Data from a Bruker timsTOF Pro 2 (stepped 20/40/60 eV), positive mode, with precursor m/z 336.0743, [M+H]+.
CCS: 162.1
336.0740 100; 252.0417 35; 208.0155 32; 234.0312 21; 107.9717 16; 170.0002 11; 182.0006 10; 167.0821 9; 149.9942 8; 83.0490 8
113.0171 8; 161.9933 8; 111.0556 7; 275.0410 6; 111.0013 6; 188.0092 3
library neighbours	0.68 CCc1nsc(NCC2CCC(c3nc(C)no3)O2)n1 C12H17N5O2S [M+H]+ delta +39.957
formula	C11H12F3N5O2S
smiles	Cc1noc(C2CCC(CNc3nc(C(F)(F)F)ns3)O2)n1
